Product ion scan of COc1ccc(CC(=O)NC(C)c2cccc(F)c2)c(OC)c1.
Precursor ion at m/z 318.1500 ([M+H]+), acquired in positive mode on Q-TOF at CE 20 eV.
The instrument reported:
123.0610 15 "C8H8F+"; 140.0875 3 "C8H11FN+"; 151.0759 100; 196.0973 18 "C10H14NO3+"; 318.1504 17 "C18H21FNO3+".
CCS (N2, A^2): 177.6
